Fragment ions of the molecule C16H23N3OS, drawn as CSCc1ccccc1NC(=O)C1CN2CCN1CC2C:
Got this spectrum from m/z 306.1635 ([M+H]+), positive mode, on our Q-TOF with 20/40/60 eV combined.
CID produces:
# High
306.164 [C16H24N3OS+]
# Mid
83.060 [C4H7N2+]	97.077 [C5H9N2+]	98.084 [C5H10N2+]	113.108 [C6H13N2+]	125.108 [C7H13N2+]	132.045 [C8H6NO+]	258.160 [C15H20N3O+]
# Low
70.065 [C4H8N+]	82.065 [C5H8N+]	89.042	118.065 [C8H8N+]	120.081 [C8H10N+]	130.065 [C9H8N+]	132.081 [C9H10N+]	173.110
CCS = 177.6
